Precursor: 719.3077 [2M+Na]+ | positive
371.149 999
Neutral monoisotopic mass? 348.1586
Predicted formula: C20H20N4O2
MS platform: Bruker timsTOF Pro 2
Which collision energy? 20 eV
CCS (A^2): 284.6
